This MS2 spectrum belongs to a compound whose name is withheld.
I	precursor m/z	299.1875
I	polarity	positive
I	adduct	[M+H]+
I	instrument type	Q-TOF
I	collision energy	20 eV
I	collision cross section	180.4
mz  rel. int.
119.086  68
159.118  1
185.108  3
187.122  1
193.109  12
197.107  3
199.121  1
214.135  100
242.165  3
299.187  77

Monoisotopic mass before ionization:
298.1794
Any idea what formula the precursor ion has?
C17H23N4O+
Which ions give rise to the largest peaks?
214.135 C13H16N3+, 193.109 C9H13N4O+, 119.086 C9H11+
The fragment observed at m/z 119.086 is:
C9H11+
Determine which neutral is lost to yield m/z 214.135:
C4H7NO
Anyone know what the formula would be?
C17H22N4O
Note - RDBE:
9
List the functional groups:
amide; aniline nitrogen; benzene ring; pyrazole
Proposed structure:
Cc1ccc(C)c(CNc2cnn(CC(=O)NC3CC3)c2)c1
